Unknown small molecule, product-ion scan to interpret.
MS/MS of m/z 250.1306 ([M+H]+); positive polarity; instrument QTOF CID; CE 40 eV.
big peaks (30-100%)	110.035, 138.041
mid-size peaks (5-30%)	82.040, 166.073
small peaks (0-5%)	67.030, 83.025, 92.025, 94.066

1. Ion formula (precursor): C11H16N5O2+
2. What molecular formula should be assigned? C11H15N5O2
3. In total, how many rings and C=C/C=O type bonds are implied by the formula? 7
4. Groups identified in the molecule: alcohol, pyrimidine
5. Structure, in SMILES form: c12nnn(CC)c1ncn(CC1(O)CCC1)c2=O
6. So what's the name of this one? 3-ethyl-6-[(1-hydroxycyclobutyl)methyl]-3H,6H,7H-[1,2,3]triazolo[4,5-d]pyrimidin-7-one
